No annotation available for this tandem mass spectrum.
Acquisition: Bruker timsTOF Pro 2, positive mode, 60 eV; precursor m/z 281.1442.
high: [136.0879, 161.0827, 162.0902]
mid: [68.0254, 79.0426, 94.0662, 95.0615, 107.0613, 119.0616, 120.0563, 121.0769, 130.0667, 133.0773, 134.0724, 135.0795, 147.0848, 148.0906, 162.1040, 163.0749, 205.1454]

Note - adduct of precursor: [M+H]+
What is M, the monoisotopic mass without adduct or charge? 280.1358
Interpreted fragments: 205.1454 C11H17N4+; 161.0827 C8H9N4+
Identify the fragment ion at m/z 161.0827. C8H9N4+
Formula: C13H20N4OS
What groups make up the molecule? alcohol; thioether; pyrimidine
Which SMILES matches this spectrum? CCCCc1c(C)nc2nc(SCCO)nn2c1C
What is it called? 2-({6-butyl-5,7-dimethyl-[1,2,4]triazolo[1,5-a]pyrimidin-2-yl}sulfanyl)ethan-1-ol
